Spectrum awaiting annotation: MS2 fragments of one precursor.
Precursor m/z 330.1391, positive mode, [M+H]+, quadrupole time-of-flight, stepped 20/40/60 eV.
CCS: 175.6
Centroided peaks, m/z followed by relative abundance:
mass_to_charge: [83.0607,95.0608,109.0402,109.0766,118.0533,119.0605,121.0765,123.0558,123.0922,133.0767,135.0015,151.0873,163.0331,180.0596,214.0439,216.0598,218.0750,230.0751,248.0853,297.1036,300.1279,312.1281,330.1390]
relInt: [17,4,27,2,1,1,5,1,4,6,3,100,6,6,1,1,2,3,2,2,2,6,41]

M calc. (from [M+H]+): 330.1391 - 1.0073 = 329.1318 Da
Candidates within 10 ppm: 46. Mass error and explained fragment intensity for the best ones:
C13H20FN5O2S -1.1 ppm, 92%
C16H19N5OS +2.4 ppm, 100%
C15H21ClFN3O2 +3.6 ppm, 100%
C14H21FN3O3P +4.2 ppm, 97%
C13H17F2N5O3 +5.7 ppm, 95%
Candidate C16H19N5OS preferred (+2.4 ppm, RDBE 10); candidates such as C15H21ClFN3O2 achieve the same coverage only with more heteroatom kinds.
Key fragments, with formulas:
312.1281 C16H18N5S+, loss of water (H2O)
180.0596 C8H10N3S+, loss of C8H10N2O
163.0331 C8H7N2S+, loss of C8H13N3O
151.0873 C8H11N2O+, loss of C8H9N3S
133.0767 C8H9N2+, loss of C8H11N3OS
109.0402 C5H5N2O+, loss of C11H15N3S
83.0607 C4H7N2+, loss of C12H13N3OS
Each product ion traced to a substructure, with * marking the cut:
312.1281 *CCC(Nc1nc(CC)nc2sccc12)C(*)c1nccn1C
180.0596 *Nc1nc(CC)nc2sccc12
163.0331 *c1nc(CC)nc2sccc12
151.0873 *C1CCOC1c1nccn1C
The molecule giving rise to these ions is CCc1nc(NC2CCOC2c2nccn2C)c2ccsc2n1 (C16H19N5OS).
